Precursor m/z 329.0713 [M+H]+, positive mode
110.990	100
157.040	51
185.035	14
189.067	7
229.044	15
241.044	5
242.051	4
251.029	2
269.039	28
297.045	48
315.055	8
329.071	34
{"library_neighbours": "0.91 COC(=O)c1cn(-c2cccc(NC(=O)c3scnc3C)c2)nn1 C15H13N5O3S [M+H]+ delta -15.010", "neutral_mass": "328.0630", "candidate_formulas": "C10H15F2N2O6P (+1.4 ppm), C15H12N4O3S (+3.1 ppm), C9H14F2N4O5S (-3.9 ppm); 92 CHNOPSFCl formulas within 10 ppm", "formula": "C15H12N4O3S", "precursor_ion": "C15H13N4O3S+", "neutral_losses": "CH4O (methanol) to 297.045", "smiles": "COC(=O)c1cn(-c2cccc(NC(=O)c3cccs3)c2)nn1", "name": "methyl 1-[3-(thiophene-2-amido)phenyl]-1H-1,2,3-triazole-4-carboxylate", "instrument": "Bruker timsTOF Pro 2", "collision_energy": "20 eV", "ccs": "180.2"}
